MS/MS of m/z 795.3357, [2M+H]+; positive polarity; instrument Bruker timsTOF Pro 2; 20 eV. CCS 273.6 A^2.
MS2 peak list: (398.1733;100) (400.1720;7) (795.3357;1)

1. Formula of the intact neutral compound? C20H28ClNO5
